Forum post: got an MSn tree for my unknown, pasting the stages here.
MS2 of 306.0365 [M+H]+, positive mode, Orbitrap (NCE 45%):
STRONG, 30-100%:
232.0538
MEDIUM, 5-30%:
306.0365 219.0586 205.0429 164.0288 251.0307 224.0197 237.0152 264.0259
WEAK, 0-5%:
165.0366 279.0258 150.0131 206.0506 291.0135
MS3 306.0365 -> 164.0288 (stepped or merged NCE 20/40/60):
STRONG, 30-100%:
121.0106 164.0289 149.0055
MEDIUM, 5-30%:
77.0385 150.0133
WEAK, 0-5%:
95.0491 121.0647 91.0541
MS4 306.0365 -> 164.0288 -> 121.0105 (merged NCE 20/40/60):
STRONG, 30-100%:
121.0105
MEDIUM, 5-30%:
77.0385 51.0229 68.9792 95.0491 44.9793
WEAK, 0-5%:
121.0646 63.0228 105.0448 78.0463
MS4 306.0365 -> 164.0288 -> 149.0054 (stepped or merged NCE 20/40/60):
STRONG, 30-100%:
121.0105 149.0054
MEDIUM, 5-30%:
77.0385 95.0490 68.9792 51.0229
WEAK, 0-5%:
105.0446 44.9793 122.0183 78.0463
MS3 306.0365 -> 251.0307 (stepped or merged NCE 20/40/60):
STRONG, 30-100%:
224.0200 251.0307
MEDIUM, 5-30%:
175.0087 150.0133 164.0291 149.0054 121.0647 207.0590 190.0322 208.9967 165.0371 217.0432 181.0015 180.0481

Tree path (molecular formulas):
C13H12N3O2S2+ -(C2HNO)-> C11H11N2OS2+
formula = C13H11N3O2S2
smiles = COc1ccc(-c2csc(N3C(=O)CNC3=S)n2)cc1
